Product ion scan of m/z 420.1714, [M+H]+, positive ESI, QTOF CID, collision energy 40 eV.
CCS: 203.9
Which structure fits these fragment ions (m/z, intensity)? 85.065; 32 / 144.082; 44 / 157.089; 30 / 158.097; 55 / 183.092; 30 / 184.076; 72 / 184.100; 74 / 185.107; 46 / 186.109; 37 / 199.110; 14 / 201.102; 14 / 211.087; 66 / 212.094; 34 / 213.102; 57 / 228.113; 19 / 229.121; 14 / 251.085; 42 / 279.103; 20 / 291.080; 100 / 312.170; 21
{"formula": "C19H25N5O4S", "groups": "amide, sulfonamide, benzene ring", "smiles": "Cc1c(C(=O)NCC2CCCO2)nnn1-c1cccc2c1CCN(S(C)(=O)=O)C2"}
